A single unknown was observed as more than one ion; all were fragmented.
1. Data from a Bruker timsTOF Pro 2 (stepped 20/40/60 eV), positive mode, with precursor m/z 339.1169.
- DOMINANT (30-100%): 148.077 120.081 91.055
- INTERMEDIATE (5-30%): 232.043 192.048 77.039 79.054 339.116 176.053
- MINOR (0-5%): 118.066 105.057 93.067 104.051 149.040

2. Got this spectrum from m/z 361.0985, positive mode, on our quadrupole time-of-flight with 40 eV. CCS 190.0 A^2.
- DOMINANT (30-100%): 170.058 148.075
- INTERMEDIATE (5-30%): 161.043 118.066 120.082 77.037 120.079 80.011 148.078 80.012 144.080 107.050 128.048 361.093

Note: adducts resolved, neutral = 338.1096 from 339.1169 as [M+H]+; 338.1093 from 361.0985 as [M+Na]+.
- Provide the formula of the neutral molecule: C19H18N2O2S
- Give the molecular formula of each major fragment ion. from the [M+H]+ precursor, 232.043 C12H10NO2S+; 192.048 C10H10NOS+; 148.077 C9H10NO+; 120.081 C8H10N+; 91.055 C7H7+
- Structure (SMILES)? c1cccc(N(C)C(=O)Cn2c(-c3ccc(C)cc3)csc2=O)c1
